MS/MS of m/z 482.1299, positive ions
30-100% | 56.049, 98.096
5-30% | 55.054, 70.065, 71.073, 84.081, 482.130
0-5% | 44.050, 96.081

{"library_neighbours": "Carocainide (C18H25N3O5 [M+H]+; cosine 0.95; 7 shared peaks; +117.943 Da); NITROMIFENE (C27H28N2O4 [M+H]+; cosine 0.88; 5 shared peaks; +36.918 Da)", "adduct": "[M+H]+", "formula": "C25H24ClN3O3S", "fragments": "98.096 C6H12N+, 84.081 C5H10N+, 71.073 C4H9N+, 70.065 C4H8N+, 56.049 C3H6N+", "groups": "methoxy; tertiary amine; benzene ring; pyrrolidine; thiophene; pyrimidine; aryl chloride", "smiles": "N1(CCOc2ccc(-n3cnc4cc(-c5ccc(Cl)cc5)sc4c3=O)cc2OC)CCCC1", "instrument": "Orbitrap ID-X, MSn scans merged into one pseudo-MS2", "collision_energy": "stepped or merged NCE 20/40/45/60"}
